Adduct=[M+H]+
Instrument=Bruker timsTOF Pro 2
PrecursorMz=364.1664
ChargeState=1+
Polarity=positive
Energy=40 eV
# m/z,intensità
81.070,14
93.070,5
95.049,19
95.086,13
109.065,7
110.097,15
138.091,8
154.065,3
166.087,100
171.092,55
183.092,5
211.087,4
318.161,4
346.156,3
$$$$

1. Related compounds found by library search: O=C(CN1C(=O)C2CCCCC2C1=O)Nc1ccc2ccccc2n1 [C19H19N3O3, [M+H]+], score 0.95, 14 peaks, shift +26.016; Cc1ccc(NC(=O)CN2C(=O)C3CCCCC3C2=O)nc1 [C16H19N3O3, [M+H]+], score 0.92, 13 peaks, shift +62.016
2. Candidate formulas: C15H27Cl2N5O (-0.4 ppm), C9H24F2N7O4P (-1.2 ppm), C21H21N3O3 (+2.3 ppm); 68 CHNOPSFCl formulas within 10 ppm
3. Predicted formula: C21H21N3O3
4. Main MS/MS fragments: 171.092 C11H11N2+; 166.087 C9H12NO2+; 110.097 C7H12N+; 95.049 C6H7O+; 81.070 C6H9+
5. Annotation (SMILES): O=C(CN1C(=O)C2CCCCC2C1=O)Nc1ccc(-c2ccccc2)cn1
